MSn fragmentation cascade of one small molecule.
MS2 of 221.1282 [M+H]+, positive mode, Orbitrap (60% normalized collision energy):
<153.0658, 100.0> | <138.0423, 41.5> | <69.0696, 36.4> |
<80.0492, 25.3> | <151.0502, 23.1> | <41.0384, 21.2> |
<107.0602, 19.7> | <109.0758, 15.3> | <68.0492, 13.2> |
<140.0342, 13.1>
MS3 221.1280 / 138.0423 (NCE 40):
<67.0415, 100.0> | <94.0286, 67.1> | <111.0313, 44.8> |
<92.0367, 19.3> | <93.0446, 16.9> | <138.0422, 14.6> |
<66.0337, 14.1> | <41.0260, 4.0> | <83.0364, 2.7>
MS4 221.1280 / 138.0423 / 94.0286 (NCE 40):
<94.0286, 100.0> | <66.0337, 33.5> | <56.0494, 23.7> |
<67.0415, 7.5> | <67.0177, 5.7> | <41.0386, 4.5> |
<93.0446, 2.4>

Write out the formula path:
C12H17N2O2+, minus C6H11 gives C6H6N2O2+, minus CH2NO gives C5H4NO+
FORMULA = C12H16N2O2
SMILES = CN(c1cc(C(=O)O)ccn1)C1CCCC1
NAME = 2-[cyclopentyl(methyl)amino]pyridine-4-carboxylic acid
